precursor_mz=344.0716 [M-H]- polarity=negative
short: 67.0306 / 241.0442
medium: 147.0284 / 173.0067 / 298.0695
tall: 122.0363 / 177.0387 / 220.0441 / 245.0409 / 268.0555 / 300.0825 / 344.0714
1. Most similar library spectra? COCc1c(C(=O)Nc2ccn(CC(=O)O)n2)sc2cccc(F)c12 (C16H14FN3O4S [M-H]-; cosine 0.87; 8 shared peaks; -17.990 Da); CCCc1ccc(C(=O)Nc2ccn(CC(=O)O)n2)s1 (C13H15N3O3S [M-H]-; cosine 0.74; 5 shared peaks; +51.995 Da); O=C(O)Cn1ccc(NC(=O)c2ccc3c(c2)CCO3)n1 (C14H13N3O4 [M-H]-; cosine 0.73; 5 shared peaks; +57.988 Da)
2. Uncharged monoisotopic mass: 345.0783
3. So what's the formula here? C16H15N3O4S
4. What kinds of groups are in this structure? carboxylic acid; amide; methoxy; benzene ring; thiophene; pyrazole
5. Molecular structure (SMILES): COCc1c(C(=O)Nc2ccn(CC(=O)O)n2)sc2ccccc12
6. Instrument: Bruker timsTOF Pro 2
7. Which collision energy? 20 eV
8. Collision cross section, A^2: 189.4
